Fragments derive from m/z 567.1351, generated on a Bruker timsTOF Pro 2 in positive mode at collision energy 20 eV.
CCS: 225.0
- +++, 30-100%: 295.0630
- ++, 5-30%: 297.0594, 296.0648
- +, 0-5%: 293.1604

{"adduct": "[2M+Na]+", "formula": "C12H14ClFN2O2", "precursor_ion": "C24H28Cl2F2N4NaO4+"}
